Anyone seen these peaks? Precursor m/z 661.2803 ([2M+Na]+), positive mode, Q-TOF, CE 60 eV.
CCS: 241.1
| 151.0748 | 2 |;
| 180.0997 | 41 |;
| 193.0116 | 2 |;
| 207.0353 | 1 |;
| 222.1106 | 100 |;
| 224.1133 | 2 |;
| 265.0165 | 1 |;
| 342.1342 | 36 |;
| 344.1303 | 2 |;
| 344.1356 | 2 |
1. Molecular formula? C14H25NO5S
2. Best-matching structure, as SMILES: CC(C)(C)S(=O)(=O)CC(=O)N1CCCC(CCC(=O)O)C1
